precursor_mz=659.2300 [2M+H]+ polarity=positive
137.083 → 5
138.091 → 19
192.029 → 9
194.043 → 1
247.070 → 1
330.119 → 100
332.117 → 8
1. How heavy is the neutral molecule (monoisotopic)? 329.1110
2. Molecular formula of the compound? C16H16FN5S
3. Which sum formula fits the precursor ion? C32H33F2N10S2+
4. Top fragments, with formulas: 330.119 C16H17FN5S+; 192.029 C10H7FNS+; 137.083 C6H9N4+
5. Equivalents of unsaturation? 11
6. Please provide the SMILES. Cc1nnc2n1CCN(Cc1csc(-c3ccc(F)cc3)n1)C2
7. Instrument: Bruker timsTOF Pro 2
8. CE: stepped 20/40/60 eV
9. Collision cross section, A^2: 237.4
